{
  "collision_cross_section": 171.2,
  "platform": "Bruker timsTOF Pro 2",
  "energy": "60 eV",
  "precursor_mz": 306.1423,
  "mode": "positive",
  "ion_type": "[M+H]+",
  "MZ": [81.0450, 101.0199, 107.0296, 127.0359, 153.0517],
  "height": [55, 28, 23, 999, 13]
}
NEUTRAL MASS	305.1340
PRECURSOR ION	C16H18F2N3O+
FRAGMENTS	127.0359 C7H5F2+; 81.0450 C4H5N2+
FORMULA	C16H17F2N3O
RDBE	9
GROUPS	amide; benzene ring; imidazole; aryl fluoride
SMILES	O=C(NCc1ncc[nH]1)C1(c2ccc(F)cc2F)CCCC1
NAME	1-(2,4-difluorophenyl)-N-[(1H-imidazol-2-yl)methyl]cyclopentane-1-carboxamide
